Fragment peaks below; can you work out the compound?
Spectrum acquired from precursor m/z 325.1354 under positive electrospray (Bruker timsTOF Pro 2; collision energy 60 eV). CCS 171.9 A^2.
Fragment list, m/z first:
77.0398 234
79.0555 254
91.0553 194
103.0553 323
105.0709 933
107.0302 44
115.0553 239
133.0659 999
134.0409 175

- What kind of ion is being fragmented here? [M+H]+
- Based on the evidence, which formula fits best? C19H17FN2O2
- Structure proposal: c1c(C#N)ccc(F)c1CNC(=O)CC1OCCc2ccccc21
- Putative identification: N-[(5-cyano-2-fluorophenyl)methyl]-2-(3,4-dihydro-1H-2-benzopyran-1-yl)acetamide
